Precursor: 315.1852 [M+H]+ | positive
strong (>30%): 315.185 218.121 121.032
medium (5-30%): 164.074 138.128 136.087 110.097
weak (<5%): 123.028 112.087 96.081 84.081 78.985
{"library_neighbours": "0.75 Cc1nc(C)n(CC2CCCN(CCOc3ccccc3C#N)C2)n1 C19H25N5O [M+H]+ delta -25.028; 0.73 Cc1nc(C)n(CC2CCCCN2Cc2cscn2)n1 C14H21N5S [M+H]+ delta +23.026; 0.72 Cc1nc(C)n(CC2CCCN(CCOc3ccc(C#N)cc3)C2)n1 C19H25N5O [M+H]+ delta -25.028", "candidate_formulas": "C14H26N4O2S (+0.9 ppm), C22H22N2 (-1.2 ppm), C13H28ClFN2O3 (+2.1 ppm); 21 CHNOPSFCl formulas within 10 ppm", "formula": "C14H26N4O2S", "fragments": "218.121 C10H20NO2S+; 164.074 C6H14NO2S+; 138.128 C9H16N+; 136.087 C7H10N3+; 121.032 C4H9O2S+; 110.097 C7H12N+; 96.081 C6H10N+; 84.081 C5H10N+", "diagnostic_ions": "84.081 = tetrahydropyridinium (piperidine type)", "smiles": "Cc1nc(C)n(CC2CCCN(CCCS(C)(=O)=O)C2)n1", "instrument": "Bruker timsTOF Pro 2", "collision_energy": "stepped 20/40/60 eV", "ccs": "174.1"}
